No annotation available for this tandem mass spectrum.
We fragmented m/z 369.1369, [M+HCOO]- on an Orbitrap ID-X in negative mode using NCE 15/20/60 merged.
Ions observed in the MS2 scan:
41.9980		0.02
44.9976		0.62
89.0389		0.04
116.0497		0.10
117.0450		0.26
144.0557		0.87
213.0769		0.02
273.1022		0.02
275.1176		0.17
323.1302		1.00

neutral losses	CH2O2 (formic acid from the adduct) to 323.1302
formula	C18H17FN4O
smiles	Cc1cccc(C(=O)NCCn2cc(-c3ccccc3)nn2)c1F
